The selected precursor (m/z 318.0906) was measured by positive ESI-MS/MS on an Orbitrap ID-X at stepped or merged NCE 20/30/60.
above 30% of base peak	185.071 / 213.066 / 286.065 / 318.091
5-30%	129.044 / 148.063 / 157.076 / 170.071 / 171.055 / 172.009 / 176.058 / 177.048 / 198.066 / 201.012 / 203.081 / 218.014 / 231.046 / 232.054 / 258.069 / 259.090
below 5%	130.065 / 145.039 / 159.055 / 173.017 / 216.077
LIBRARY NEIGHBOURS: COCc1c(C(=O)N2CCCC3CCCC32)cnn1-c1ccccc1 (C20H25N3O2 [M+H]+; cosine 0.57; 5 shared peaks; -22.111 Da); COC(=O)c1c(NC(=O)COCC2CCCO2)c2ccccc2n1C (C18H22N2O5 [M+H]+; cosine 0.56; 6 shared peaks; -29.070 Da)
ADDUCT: [M+H]+
FORMULA: C15H15N3O3S
NEUTRAL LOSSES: CH4O (methanol) to 286.065
SMILES: COC(=O)C(C)Sc1nc2c([nH]c3ccccc32)c(=O)n1C
